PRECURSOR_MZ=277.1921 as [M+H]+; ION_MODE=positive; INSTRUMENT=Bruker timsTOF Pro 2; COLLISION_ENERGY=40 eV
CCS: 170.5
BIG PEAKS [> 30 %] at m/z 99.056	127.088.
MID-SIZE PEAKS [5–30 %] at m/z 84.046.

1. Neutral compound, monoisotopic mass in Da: 276.1838
2. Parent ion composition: C16H25N2O2+
3. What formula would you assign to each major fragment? 127.088 C6H11N2O+, 99.056 C4H7N2O+, 84.046 C4H6NO+
4. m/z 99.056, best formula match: C4H7N2O+
5. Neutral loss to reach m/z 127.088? C10H14O
6. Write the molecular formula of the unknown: C16H24N2O2
7. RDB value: 6
8. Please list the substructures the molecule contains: urea; benzene ring
9. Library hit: N-[2-(2-tert-butylphenoxy)ethyl]azetidine-1-carboxamide
10. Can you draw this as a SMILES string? CC(C)(C)c1ccccc1OCCNC(=O)N1CCC1
